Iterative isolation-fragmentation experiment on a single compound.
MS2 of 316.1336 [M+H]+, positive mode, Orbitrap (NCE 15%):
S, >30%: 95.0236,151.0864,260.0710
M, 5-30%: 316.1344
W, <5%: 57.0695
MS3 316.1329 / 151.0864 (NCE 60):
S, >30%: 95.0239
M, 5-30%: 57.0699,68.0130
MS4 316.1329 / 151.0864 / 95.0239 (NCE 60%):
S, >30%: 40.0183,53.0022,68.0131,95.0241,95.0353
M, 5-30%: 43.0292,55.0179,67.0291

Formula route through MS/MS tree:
C13H22N3O4S+, minus C5H11NO3S gives C8H11N2O+, minus C4H8 gives C4H3N2O+
Elemental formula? C13H21N3O4S
Structure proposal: CC(C)(C)n1cc(C(=O)NS(=O)(=O)C2CCCOC2)cn1
